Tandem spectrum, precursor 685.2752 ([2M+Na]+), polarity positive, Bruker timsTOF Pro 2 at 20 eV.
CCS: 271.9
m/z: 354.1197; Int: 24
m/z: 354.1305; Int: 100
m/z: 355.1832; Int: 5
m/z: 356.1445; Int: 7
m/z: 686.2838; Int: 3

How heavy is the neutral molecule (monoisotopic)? 331.1433. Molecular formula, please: C19H17N5O.
